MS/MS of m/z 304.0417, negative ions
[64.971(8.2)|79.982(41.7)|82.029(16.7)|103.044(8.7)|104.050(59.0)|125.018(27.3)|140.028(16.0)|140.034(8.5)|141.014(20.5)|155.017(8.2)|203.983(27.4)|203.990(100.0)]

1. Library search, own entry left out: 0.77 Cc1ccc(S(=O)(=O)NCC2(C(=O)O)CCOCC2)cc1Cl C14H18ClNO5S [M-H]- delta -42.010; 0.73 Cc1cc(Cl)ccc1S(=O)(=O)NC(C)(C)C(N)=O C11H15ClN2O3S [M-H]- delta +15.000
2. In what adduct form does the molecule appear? [M-H]-
3. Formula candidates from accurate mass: C12H16ClNO4S (+0.4 ppm), C14H7N7S (+2.0 ppm), C8H15ClF2N3O3P (-5.9 ppm); 64 CHNOPSFCl formulas within 10 ppm
4. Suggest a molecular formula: C12H16ClNO4S
5. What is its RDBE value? 5
6. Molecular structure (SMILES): c1c(S(=O)(=O)NCC2(CO)COC2)ccc(C)c1Cl
7. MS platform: Bruker timsTOF Pro 2
8. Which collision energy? 60 eV
9. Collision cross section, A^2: 169.0
